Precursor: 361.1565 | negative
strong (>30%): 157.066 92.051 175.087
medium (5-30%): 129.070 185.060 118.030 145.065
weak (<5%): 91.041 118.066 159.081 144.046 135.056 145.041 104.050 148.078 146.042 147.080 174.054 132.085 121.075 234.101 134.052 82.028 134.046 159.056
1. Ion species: [M-H]-
2. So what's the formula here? C22H22N2O3
3. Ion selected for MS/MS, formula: C22H21N2O3-
4. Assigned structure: Cc1ccc2c(CC(=O)Nc3cccc(C(=O)NC4CC4)c3)coc2c1C
5. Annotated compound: N-cyclopropyl-3-[2-(6,7-dimethyl-1-benzofuran-3-yl)acetamido]benzamide
6. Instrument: Bruker timsTOF Pro 2
7. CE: 60 eV
8. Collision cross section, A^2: 201.4
